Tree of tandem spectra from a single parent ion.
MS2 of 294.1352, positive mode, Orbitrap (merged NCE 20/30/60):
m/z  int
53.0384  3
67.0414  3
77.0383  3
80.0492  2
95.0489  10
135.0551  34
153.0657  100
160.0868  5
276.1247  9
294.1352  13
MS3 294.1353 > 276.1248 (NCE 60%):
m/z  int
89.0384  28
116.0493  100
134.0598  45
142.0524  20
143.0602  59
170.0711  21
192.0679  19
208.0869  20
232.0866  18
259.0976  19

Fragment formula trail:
C16H16N5O+ -(H2O)-> C16H14N5+
Adduct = [M+H]+
Formula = C16H15N5O
Smiles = O=C(Nc1cccc(-c2ccn[nH]2)c1)c1n[nH]c2c1CCC2
